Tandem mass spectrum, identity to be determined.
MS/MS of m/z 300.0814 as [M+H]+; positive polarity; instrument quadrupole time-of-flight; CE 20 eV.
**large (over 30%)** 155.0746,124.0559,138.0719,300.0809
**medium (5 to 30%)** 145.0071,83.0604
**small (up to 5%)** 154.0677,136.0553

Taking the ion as [M+H]+, the neutral mass is 300.0814 - 1.0073 = 299.0741 Da.
Accurate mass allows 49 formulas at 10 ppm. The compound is C12H14FN3O3S (+0.4 ppm, 7 rings plus double bonds).
Fragment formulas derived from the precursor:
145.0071 C4H5N2O2S+, loss of C8H10FNO
138.0719 C8H9FN+, loss of C4H6N2O3S
124.0559 C7H7FN+, loss of C5H8N2O3S
83.0604 C4H7N2+, loss of C8H8FNO3S
Spectrum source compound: Cn1cc(S(=O)(=O)N(CCO)c2cccc(F)c2)cn1, C12H14FN3O3S.
